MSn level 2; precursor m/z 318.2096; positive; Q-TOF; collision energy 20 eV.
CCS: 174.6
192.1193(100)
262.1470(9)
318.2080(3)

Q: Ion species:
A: [M+H]+
Q: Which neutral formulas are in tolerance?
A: C16H31NO3S (-0.4 ppm), C14H25F2N5O (-1.2 ppm), C17H24FN5 (+2.4 ppm), C16H29ClFN3 (-3.4 ppm), C16H28FNO4 (+6.6 ppm); 8 CHNOPSFCl formulas within 10 ppm
Q: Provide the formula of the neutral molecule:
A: C17H24FN5
Q: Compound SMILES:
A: CC(C)(C)n1nnnc1CN(Cc1cccc(F)c1)C1CCC1
